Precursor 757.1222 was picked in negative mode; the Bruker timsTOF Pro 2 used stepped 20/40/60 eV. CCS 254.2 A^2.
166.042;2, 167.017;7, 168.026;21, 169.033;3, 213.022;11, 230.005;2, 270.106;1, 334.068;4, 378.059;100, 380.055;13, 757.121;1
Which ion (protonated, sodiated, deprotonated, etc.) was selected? [2M-H]-. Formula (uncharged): C18H18ClNO4S. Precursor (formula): C36H35Cl2N2O8S2-. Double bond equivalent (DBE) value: 10. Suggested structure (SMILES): O=C(O)CCc1ccc(S(=O)(=O)N2CCCc3cc(Cl)ccc32)cc1.
